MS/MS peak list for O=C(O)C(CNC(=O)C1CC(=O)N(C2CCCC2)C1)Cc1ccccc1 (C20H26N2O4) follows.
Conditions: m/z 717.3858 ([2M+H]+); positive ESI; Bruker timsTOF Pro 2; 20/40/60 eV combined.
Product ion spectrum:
<peak mz="98.0971" i="24"/> C6H12N+
<peak mz="117.0706" i="2"/> C9H9+
<peak mz="129.0665" i="7"/> C5H9N2O2+
<peak mz="145.0653" i="11"/> C10H9O+
<peak mz="244.0975" i="4"/> C14H14NO3+
<peak mz="262.1084" i="5"/> C14H16NO4+
<peak mz="273.1243" i="6"/> C15H17N2O3+
<peak mz="291.1341" i="3"/> C15H19N2O4+
<peak mz="341.1867" i="6"/> C20H25N2O3+
<peak mz="359.1975" i="100"/> C20H27N2O4+
<peak mz="717.3841" i="3"/>
CCS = 260.1
